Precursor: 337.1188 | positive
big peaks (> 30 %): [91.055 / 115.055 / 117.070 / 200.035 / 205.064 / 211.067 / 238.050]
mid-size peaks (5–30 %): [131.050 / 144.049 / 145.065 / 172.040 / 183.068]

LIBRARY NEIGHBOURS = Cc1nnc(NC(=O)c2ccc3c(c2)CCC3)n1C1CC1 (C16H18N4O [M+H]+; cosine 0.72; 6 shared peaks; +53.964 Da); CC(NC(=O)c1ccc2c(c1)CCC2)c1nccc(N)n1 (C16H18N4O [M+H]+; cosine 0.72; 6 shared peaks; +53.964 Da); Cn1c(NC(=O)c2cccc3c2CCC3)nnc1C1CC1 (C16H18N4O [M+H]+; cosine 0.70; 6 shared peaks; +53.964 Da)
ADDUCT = [M+H]+
FORMULA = C19H16N2O4
FRAGMENTS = 238.050 C14H8NO3+; 183.068 C12H9NO+; 145.065 C10H9O+; 131.050 C9H7O+; 117.070 C9H9+; 115.055 C9H7+; 91.055 C7H7+
SMILES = C#CCOc1ccccc1CN(C)C(=O)c1ncoc1-c1ccco1
INSTRUMENT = Bruker timsTOF Pro 2
COLLISION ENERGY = 40 eV
CCS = 170.4
